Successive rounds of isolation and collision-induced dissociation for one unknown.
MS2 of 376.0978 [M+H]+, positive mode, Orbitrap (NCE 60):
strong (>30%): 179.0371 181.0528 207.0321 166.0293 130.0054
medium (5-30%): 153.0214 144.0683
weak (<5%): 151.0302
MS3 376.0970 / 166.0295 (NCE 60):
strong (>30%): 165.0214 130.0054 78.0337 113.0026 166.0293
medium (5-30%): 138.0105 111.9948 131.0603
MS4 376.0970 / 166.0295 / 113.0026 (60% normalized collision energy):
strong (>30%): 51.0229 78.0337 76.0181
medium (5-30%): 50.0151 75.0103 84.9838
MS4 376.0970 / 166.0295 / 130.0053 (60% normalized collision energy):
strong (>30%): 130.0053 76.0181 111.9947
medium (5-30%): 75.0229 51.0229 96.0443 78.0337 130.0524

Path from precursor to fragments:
C17H16ClFN5O2+, minus C9H11ClN4 gives C8H5FNO2+, minus FH3N gives C8H2O2+
- Proposed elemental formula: C17H15ClFN5O2
- Best-matching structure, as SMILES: CCc1nc2ccc(Cl)cn2c1C(=O)Nc1ccc(F)c(NC(N)=O)c1
